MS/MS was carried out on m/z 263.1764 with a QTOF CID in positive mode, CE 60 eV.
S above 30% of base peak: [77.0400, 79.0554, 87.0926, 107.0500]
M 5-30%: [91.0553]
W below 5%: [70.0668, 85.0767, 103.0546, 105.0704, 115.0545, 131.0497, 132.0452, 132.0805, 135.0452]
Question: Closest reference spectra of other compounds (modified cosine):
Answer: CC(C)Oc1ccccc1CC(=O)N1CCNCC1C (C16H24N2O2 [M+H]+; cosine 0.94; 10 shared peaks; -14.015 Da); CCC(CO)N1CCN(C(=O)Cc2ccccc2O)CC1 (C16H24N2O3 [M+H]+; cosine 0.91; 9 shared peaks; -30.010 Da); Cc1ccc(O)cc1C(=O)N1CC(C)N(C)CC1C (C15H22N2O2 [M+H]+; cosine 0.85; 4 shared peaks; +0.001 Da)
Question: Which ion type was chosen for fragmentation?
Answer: [M+H]+
Question: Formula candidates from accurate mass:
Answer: C12H23FN2O3 (-0.6 ppm), C8H22N8S (+1.2 ppm), C15H22N2O2 (+3.8 ppm); 8 CHNOPSFCl formulas within 10 ppm
Question: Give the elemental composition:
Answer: C15H22N2O2
Question: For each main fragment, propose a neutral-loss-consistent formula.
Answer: 107.0500 C7H7O+, 91.0553 C7H7+, 87.0926 C4H11N2+, 79.0554 C6H7+, 77.0400 C6H5+
Question: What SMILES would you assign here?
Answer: O=C(Cc1ccccc1OC(C)C)N1CCNCC1
